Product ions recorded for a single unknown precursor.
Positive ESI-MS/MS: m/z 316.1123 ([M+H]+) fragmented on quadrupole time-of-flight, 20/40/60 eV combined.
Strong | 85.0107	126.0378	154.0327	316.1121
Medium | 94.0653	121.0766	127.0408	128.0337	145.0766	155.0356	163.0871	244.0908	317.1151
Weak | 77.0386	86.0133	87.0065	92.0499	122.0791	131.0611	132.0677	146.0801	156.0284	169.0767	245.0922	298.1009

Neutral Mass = 315.1041
Formula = C16H17N3O2S
Rdbe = 10
Name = 5-[2-(2,5-dimethyl-1,3-thiazol-4-yl)acetyl]-2,3,4,5-tetrahydro-1H-1,5-benzodiazepin-2-one
Smiles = Cc1nc(CC(=O)N2CCC(=O)Nc3ccccc32)c(C)s1
